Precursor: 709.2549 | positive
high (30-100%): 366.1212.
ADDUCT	[2M+Na]+
FORMULA	C21H17N3O2
FRAGMENTS	366.1212 C21H17N3NaO2+
RDBE	15
INSTRUMENT	Bruker timsTOF Pro 2
COLLISION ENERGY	20/40/60 eV combined
CCS	259.1
